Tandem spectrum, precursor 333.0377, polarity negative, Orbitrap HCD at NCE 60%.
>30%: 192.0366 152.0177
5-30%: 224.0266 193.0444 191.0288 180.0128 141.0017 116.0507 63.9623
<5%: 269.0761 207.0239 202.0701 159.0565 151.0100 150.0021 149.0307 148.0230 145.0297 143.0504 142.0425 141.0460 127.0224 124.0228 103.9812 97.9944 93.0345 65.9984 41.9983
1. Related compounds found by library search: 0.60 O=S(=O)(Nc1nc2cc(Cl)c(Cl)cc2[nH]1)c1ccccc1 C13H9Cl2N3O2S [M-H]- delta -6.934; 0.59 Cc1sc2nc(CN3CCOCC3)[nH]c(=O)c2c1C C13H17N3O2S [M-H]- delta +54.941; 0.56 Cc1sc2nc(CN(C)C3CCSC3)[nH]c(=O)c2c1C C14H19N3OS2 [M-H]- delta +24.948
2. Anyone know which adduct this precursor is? [M-H]-
3. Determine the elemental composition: C15H14N2O3S2
4. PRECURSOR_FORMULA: C15H13N2O3S2-
5. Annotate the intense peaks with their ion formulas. 193.0444 C9H9N2OS-, 192.0366 C9H8N2OS-, 191.0288 C9H7N2OS-, 141.0017 C6H5O2S-, 63.9623 O2S-
6. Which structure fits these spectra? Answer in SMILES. Cc1sc2nc(CS(=O)(=O)c3ccccc3)[nH]c(=O)c2c1C
